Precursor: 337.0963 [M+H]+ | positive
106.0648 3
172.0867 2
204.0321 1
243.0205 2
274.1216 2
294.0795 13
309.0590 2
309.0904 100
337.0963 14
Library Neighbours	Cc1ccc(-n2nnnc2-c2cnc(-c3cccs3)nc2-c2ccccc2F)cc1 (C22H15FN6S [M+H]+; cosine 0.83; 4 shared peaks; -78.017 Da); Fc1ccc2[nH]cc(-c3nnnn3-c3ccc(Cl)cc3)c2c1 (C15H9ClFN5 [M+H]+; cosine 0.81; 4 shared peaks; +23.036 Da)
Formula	C17H13ClN6
Smiles	Cc1ccc(-n2nnnc2-c2cnn(-c3ccc(Cl)cc3)c2)cc1
Name	5-[1-(4-chlorophenyl)-1H-pyrazol-4-yl]-1-(4-methylphenyl)-1H-tetraazole
Instrument	Orbitrap ID-X
Collision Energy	NCE 20
